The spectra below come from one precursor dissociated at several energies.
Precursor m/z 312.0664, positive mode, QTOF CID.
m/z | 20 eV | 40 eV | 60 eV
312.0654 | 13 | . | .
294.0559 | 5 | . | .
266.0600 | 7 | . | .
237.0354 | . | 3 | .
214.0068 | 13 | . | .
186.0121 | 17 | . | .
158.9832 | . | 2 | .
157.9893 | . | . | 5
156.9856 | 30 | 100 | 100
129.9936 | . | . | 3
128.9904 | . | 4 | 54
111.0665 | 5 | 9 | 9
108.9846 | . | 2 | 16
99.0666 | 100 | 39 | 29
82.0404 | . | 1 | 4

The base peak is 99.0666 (C3H7N4+) when the collision energy is low and 156.9856 (C7H3ClFO+) when it is high.
Question: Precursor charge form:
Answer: [M+H]+
Question: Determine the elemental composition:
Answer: C12H11ClFN5O2
Question: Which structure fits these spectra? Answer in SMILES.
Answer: Cc1nc(NC(=O)CNC(=O)c2c(F)cccc2Cl)n[nH]1
